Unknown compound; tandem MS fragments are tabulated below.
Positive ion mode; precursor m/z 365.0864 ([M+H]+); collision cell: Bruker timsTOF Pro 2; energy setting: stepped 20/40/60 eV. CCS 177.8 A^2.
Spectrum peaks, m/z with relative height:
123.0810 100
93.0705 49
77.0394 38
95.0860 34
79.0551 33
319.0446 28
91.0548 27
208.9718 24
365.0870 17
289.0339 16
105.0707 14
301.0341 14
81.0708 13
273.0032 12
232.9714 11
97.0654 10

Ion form [M+H]+; neutral M computed as 365.0864 - 1.0073 = 364.0791.
Allowing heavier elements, C17H21BrN2O2 fits at +1.3 ppm (RDBE 8).
Which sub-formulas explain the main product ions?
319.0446 C15H16BrN2O+, loss of ethanol (C2H6O)
123.0810 C8H11O+, loss of C9H11BrN2O
95.0860 C7H11+, loss of C10H11BrN2O2
93.0705 C7H9+, loss of C10H13BrN2O2
91.0548 C7H7+, loss of C10H15BrN2O2
79.0551 C6H7+, loss of C11H15BrN2O2
77.0394 C6H5+, loss of C11H17BrN2O2; phenyl
Proposed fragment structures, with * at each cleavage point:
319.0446 *C1CC(Nc2ccc(Br)cc2C#N)C12CCOCC2
123.0810 *C1CC(*)C12CCOCC2
These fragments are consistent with 5-bromo-2-({3-ethoxy-7-oxaspiro[3.5]nonan-1-yl}amino)benzonitrile, C17H21BrN2O2 (CCOC1CC(Nc2ccc(Br)cc2C#N)C12CCOCC2).
